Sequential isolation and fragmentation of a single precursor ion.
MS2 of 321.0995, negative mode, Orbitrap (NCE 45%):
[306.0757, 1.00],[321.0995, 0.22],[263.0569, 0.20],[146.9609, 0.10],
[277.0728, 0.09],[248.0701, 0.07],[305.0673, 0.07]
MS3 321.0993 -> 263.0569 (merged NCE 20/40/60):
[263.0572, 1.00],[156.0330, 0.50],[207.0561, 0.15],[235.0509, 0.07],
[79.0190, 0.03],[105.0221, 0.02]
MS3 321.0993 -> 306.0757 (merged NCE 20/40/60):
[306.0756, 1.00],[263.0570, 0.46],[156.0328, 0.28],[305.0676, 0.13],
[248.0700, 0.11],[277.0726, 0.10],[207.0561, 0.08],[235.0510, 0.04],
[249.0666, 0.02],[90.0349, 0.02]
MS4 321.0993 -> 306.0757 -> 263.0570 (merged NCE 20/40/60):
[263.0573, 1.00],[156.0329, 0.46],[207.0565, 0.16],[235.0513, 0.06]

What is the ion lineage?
C17H13N4O3- -(C3H6O)-> C14H7N4O2-
C17H13N4O3- -(CH3)-> C16H10N4O3- -(C2H3O)-> C14H7N4O2-
Precursor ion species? [M-H]-
Top-ranked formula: C17H14N4O3
Structure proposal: COc1cc(OC)cc(-c2nc3c4ccccc4[nH]c(=O)n3n2)c1
